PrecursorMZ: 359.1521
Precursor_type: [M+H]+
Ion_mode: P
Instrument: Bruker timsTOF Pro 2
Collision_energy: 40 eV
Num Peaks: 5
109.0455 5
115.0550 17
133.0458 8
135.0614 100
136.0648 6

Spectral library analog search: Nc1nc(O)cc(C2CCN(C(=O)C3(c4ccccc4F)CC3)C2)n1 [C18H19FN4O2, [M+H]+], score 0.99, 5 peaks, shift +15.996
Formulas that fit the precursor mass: C18H19FN4O3 (+2.0 ppm), C18H27FO2S2 (+3.3 ppm), C15H23ClF4N2O (+3.7 ppm), C13H28ClFN4S2 (+5.7 ppm), C14H28Cl2N2O4 (+6.2 ppm); 76 CHNOPSFCl formulas within 10 ppm
Formula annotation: C18H19FN4O3
What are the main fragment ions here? 135.0614 C9H8F+, 133.0458 C9H6F+, 109.0455 C7H6F+
Peaks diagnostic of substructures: 109.0455 = fluorobenzyl
Please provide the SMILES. Nc1nnc(C23COCC2CN(C(=O)C2(c4ccccc4F)CC2)C3)o1
